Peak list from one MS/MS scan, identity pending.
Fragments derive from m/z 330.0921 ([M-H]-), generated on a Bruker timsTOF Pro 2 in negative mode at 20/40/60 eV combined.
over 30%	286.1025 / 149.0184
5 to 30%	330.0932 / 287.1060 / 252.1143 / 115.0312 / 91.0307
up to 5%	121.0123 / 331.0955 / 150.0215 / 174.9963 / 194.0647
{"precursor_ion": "C16H16N3O3S-", "neutral_losses": "CO2 (carbon dioxide) to 286.1025", "formula": "C16H17N3O3S", "smiles": "O=C(O)C1C2CCCC2CN1C(=O)c1ccc(-c2cc[nH]n2)s1"}
